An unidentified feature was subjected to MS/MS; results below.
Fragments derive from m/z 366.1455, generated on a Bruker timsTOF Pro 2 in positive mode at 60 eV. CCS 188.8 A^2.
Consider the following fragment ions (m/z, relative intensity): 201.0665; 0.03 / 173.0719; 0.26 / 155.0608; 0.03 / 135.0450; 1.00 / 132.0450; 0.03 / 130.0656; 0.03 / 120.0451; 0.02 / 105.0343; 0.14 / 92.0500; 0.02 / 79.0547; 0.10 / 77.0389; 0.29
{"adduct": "[M+H]+", "neutral_mass": "365.1376", "precursor_ion": "C20H20N3O4+", "fragments": "173.0719 C10H9N2O+, 135.0450 C8H7O2+, 77.0389 C6H5+", "diagnostic_ions": "135.0450 = methylenedioxybenzyl or methoxybenzoyl, 77.0389 = phenyl", "formula": "C20H19N3O4", "rdbe": "13", "groups": "amide, benzene ring, pyrimidine", "smiles": "CN(Cc1ccc2c(c1)OCO2)C(=O)CCc1nc2ccccc2c(=O)[nH]1"}
